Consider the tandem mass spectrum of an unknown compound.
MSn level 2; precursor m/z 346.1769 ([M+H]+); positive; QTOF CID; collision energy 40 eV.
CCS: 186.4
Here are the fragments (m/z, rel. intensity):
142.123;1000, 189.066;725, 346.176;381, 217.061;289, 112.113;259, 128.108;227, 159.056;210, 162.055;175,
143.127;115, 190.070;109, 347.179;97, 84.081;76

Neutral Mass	345.1689
Precursor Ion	C18H24N3O4+
Formula	C18H23N3O4
Rdbe	9
Smiles	COc1cccc2ncn(CC(=O)N3CC(C)OC(C)(C)C3)c(=O)c12
Name	5-methoxy-3-[2-oxo-2-(2,2,6-trimethylmorpholin-4-yl)ethyl]-3,4-dihydroquinazolin-4-one
